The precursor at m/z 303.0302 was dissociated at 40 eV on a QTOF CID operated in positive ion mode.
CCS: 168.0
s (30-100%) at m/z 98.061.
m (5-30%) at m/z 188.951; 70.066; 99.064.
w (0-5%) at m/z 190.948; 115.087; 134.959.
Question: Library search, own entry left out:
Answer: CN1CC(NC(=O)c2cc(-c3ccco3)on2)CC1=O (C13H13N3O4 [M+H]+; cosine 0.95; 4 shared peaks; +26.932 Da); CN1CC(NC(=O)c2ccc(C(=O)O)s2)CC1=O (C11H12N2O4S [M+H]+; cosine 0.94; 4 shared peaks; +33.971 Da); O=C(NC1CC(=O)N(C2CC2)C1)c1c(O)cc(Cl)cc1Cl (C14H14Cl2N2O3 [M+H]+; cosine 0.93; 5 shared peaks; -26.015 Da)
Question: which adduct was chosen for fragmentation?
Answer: [M+H]+
Question: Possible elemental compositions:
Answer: C12H12Cl2N2O3 (+1.4 ppm), C11H11F5S2 (+2.3 ppm), C9H12ClFO8 (+8.1 ppm); 74 CHNOPSFCl formulas within 10 ppm
Question: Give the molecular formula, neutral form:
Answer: C12H12Cl2N2O3
Question: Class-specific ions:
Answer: 70.066 = pyrrolinium (proline/pyrrolidine immonium)
Question: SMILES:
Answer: CN1CC(NC(=O)c2cc(Cl)cc(Cl)c2O)CC1=O
